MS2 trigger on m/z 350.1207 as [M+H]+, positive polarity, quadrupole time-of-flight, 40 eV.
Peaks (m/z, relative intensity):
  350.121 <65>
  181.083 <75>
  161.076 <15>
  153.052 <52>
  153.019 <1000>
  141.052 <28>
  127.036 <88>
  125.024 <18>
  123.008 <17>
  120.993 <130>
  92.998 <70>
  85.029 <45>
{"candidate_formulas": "C12H21FN5O2PS (-1.0 ppm), C18H17F2NO4 (+2.5 ppm), C11H20N5O6P (-4.9 ppm), C13H20FN3O5S (+7.6 ppm); 83 CHNOPSFCl formulas within 10 ppm", "formula": "C18H17F2NO4", "groups": "ester, amide, methoxy, benzene ring, piperidine, furan, aryl fluoride", "name": "methyl 5-[4-(3,4-difluorophenyl)piperidine-1-carbonyl]furan-3-carboxylate", "smiles": "COC(=O)c1coc(C(=O)N2CCC(c3ccc(F)c(F)c3)CC2)c1"}
